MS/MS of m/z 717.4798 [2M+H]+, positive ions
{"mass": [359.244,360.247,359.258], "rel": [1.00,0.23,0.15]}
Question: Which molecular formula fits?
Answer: C20H30N4O2
Question: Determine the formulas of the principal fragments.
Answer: 359.244 C20H31N4O2+
Question: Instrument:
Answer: Bruker timsTOF Pro 2
Question: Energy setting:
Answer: 20 eV
Question: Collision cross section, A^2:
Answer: 279.6
